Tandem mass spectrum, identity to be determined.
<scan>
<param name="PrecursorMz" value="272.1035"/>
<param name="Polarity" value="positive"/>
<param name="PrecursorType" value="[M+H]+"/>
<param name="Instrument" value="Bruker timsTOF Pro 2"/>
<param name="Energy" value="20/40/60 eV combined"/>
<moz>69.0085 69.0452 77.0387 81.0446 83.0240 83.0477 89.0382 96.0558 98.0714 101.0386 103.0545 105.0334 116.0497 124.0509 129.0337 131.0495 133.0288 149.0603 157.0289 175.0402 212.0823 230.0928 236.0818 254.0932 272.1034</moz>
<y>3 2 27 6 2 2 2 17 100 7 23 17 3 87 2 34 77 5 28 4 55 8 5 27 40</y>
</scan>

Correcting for [M+H]+, the parent compound comes out at 272.1035 - 1.0073 = 271.0962 Da.
Against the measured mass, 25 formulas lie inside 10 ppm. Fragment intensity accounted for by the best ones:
C6H15ClFN7O2 +0.9 ppm, 73%
C14H13N3O3 +2.0 ppm, 99%
C11H14FN3O4 -2.3 ppm, 94%
C9H14ClN7O +5.1 ppm, 98%
C8H14N7O2P +5.8 ppm, 99%
Fragment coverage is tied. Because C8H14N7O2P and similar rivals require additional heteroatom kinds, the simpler C14H13N3O3 is chosen (+2.0 ppm; RDBE 10).
Identify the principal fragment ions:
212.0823 C12H10N3O+, loss of C2H4O2
133.0288 C8H5O2+, loss of C6H9N3O
131.0495 C9H7O+, loss of C5H7N3O2
124.0509 C5H6N3O+, loss of C9H8O2
98.0714 C4H8N3+, loss of C10H6O3
Compound: N-(1-methyl-1H-pyrazol-3-yl)-2-(3-oxo-1,3-dihydro-2-benzofuran-1-yl)acetamide. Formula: C14H13N3O3. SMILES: O1C(=O)c2ccccc2C1CC(=O)Nc1ccn(C)n1.
